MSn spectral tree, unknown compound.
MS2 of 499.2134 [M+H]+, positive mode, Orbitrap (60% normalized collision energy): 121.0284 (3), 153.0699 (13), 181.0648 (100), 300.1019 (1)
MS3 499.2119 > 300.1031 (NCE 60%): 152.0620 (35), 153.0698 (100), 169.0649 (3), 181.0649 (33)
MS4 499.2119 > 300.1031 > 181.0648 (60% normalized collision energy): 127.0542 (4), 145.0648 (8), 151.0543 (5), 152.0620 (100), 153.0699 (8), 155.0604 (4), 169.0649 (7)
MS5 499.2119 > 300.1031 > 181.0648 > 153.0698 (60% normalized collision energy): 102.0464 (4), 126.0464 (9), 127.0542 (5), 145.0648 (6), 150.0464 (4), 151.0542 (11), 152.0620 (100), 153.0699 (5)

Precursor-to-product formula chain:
C32H27N4O2+ -(C12H13N3)-> C20H14NO2+ -(C7H5NO)-> C13H9O+ -(CO)-> C12H9+
{"formula": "C32H26N4O2", "name": "Conivaptan", "smiles": "Cc1nc2c([nH]1)CCN(C(=O)c1ccc(NC(=O)c3ccccc3-c3ccccc3)cc1)c1ccccc1-2"}
